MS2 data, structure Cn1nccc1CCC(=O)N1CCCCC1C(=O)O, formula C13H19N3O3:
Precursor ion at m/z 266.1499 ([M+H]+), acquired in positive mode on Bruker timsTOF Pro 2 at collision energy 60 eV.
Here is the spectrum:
m/z:82.066 | i:2 | label:C5H8N+
m/z:83.061 | i:2 | label:C4H7N2+
m/z:84.081 | i:27 | label:C5H10N+
m/z:94.054 | i:3 | label:C5H6N2+
m/z:95.061 | i:100 | label:C5H7N2+
m/z:109.077 | i:15 | label:C6H9N2+
